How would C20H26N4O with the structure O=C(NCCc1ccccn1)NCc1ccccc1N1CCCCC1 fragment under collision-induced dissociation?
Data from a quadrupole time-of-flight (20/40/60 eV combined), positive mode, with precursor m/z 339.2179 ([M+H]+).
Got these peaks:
(106.0655;13) <C7H8N+>,(118.0657;17) <C8H8N+>,(123.0921;10) <C7H11N2+>,(146.0970;21) <C10H12N+>,(149.0713;9) <C8H9N2O+>,(174.1284;100) <C12H16N+>,(217.1341;90) <C13H17N2O+>,(339.2183;7) <C20H27N4O+>
